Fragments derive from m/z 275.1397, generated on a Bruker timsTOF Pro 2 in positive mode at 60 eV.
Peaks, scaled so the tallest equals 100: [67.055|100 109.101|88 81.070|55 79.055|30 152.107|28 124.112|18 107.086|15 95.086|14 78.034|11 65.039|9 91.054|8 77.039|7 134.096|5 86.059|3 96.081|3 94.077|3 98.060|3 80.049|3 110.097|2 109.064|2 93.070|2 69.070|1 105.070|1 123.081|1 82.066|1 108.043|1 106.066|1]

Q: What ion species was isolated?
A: [M+H]+
Q: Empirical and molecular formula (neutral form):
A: C15H18N2O3
Q: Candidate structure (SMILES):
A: O=C(O)c1ccc(C(=O)N2CCC3(CCCC3)C2)cn1
Q: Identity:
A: 5-{2-azaspiro[4.4]nonane-2-carbonyl}pyridine-2-carboxylic acid
